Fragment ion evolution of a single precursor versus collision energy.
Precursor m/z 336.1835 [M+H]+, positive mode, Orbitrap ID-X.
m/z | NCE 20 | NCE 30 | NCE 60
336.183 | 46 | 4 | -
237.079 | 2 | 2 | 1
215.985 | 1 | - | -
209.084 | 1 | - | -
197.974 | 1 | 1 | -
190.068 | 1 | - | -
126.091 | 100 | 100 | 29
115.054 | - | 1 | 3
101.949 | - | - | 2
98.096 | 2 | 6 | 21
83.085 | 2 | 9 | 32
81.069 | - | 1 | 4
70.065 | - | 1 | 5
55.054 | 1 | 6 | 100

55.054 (C4H7+) becomes the base peak at high energy, while 126.091 (C7H12NO+) holds that role at low energy.
formula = C18H26ClN3O
smiles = Cc1ccc(N2CCN(C(=O)N3CCCCCC3)CC2)cc1Cl
